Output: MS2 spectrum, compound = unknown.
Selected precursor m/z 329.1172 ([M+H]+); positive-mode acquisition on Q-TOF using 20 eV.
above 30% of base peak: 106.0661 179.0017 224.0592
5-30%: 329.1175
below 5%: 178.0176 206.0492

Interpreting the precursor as [M+H]+ gives M = 329.1172 - 1.0073, i.e. 328.1099 Da.
Accurate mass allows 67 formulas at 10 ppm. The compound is C17H17ClN4O (+2.5 ppm, 11 rings plus double bonds).
Going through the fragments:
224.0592 C10H11ClN3O+, loss of C7H7N
206.0492 C10H9ClN3+, loss of C7H9NO
179.0017 C8H4ClN2O+, loss of C9H14N2
106.0661 C7H8N+, loss of C10H10ClN3O
We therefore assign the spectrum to CCN(C(=O)c1cc2cc(Cl)ccn2n1)C(C)c1cccnc1, a compound of formula C17H17ClN4O.
Stereochemistry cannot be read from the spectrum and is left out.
